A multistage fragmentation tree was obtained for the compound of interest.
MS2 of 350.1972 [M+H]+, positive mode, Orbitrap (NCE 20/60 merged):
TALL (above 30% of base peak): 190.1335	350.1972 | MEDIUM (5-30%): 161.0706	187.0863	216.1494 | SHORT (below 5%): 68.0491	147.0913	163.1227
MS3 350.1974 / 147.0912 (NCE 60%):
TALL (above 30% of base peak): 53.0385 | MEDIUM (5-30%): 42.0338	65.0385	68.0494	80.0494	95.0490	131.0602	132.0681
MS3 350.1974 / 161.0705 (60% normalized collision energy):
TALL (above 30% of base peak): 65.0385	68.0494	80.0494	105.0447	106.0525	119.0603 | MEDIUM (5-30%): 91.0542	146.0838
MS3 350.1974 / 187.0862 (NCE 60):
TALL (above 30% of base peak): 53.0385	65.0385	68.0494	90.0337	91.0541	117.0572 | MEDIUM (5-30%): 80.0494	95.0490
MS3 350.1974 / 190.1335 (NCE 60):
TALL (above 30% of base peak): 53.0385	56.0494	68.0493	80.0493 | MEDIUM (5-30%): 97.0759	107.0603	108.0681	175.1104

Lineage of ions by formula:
C20H24N5O+, minus C11H13N3O gives C9H11N2+
C20H24N5O+, minus C11H15N3 gives C9H9N2O+
C20H24N5O+, minus C9H13N3 gives C11H11N2O+
C20H24N5O+, minus C9H8N2O gives C11H16N3+
- Formula: C20H23N5O
- Give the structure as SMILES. C1CN(c2cc(CC)nc(C3CC3)n2)CCN1c1nc2ccccc2o1
